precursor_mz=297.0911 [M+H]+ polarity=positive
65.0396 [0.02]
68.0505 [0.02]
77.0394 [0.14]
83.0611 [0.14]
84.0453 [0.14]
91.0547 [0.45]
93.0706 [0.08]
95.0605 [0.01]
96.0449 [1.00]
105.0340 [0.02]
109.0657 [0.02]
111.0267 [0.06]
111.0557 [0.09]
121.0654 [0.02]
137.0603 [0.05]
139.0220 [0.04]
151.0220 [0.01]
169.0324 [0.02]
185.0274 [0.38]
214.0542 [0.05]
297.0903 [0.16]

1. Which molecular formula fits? C13H16N2O4S
2. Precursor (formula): C13H17N2O4S+
3. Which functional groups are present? methoxy, sulfonamide, benzene ring
4. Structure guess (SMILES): c1cc(C)cc(S(=O)(=O)NCc2ocnc2C)c1OC
5. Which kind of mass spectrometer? Bruker timsTOF Pro 2
6. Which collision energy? stepped 20/40/60 eV
7. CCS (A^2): 170.0
